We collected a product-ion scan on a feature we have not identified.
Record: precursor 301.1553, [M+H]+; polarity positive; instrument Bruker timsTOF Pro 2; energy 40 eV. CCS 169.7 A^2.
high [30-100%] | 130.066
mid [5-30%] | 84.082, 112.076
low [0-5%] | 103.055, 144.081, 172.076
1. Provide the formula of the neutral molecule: C17H20N2O3
2. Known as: 1-[3-(1H-indol-3-yl)propanoyl]-3-methylpyrrolidine-3-carboxylic acid
3. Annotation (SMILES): CC1(C(=O)O)CCN(C(=O)CCc2c[nH]c3ccccc23)C1
